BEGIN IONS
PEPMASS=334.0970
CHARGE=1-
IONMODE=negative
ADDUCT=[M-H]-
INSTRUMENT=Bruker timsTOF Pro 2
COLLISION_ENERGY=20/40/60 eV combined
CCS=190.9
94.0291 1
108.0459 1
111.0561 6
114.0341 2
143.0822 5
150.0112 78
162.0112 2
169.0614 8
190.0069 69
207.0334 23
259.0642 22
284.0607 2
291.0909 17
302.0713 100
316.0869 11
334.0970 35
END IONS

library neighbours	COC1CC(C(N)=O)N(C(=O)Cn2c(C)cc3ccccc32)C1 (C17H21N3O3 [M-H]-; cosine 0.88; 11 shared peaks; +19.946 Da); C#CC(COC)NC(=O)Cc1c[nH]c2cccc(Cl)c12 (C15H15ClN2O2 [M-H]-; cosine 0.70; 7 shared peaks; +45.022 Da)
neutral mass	335.1037
candidate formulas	C8H20Cl2FN7O2 (+1.0 ppm), C16H18ClN3O3 (+1.8 ppm), C14H14FN5O4 (+3.9 ppm), C10H16F2N7O2P (-8.5 ppm); 73 CHNOPSFCl formulas within 10 ppm
formula	C16H18ClN3O3
fragments	302.0713 C15H13ClN3O2-; 259.0642 C14H12ClN2O-; 207.0334 C10H8ClN2O-; 190.0069 C10H5ClNO-; 150.0112 C8H5ClN-
neutral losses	CH4O (methanol) to 302.0713
groups	amide; methoxy; benzene ring; indole; pyrrolidine; aryl chloride
smiles	c1cc(Cl)cc2c1ccn2CC(=O)N1CC(OC)CC1C(N)=O
